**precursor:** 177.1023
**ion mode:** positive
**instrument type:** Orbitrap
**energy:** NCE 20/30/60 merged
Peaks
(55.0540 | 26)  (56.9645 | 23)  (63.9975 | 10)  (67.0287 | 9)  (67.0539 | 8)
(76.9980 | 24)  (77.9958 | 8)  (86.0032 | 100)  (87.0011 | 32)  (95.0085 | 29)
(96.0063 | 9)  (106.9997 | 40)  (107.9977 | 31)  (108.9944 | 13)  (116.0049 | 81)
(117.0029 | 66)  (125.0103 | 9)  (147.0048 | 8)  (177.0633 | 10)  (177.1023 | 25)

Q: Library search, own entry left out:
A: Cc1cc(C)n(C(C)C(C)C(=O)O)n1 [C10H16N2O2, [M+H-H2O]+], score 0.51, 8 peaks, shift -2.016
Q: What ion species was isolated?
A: [M+H-H2O]+
Q: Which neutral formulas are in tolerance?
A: C10H14N2O2 (+0.3 ppm), C5H15ClN6 (+4.7 ppm)
Q: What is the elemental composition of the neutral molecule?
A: C10H14N2O2
Q: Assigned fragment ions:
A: 67.0539 C5H7+, 67.0287 C3H3N2+, 55.0540 C4H7+
Q: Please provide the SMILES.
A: O=C(O)c1cc(C2CCCCC2)[nH]n1
